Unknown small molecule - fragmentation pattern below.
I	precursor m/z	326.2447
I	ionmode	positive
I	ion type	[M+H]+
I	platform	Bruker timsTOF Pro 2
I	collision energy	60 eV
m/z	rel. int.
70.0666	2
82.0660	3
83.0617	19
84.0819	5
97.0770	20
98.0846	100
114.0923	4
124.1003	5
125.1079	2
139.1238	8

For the [M+H]+ case the neutral comes to 326.2447 - 1.0073 = 325.2374 Da.
Accurate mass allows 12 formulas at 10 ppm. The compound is C17H31N3O3 (+2.7 ppm, 4 rings plus double bonds).
Fragment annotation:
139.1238 C8H15N2+, loss of C9H17NO3
124.1003 C7H12N2+, loss of C10H20NO3
114.0923 C6H12NO+, loss of C11H20N2O2
98.0846 C5H10N2+, loss of C12H22NO3
97.0770 C5H9N2+, loss of C12H23NO3
84.0819 C5H10N+, loss of C12H22N2O3
83.0617 C4H7N2+, loss of C13H25NO3
82.0660 C5H8N+, loss of C12H24N2O3
Bond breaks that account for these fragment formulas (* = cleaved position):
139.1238 *CN1CCN(C(*)CC)CC1
124.1003 *C(CC)N1CCN(*)CC1
98.0846 *CN1CCN(*)CC1
97.0770 *CN1CCN(*)CC1
Matched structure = 2-(4-{[(3-methylcyclohexyl)carbamoyl]methyl}piperazin-1-yl)butanoic acid, C17H31N3O3, CCC(C(=O)O)N1CCN(CC(=O)NC2CCCC(C)C2)CC1
